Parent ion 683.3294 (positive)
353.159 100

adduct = [2M+Na]+
formula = C17H22N4O3
instrument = Bruker timsTOF Pro 2
collision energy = 40 eV
ccs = 258.0
